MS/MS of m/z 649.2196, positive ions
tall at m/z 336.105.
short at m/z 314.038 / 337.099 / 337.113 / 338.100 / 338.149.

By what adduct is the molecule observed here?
[2M+Na]+
What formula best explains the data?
C15H20FNO3S
Instrument:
Bruker timsTOF Pro 2
Collision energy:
40 eV
Collision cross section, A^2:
242.6
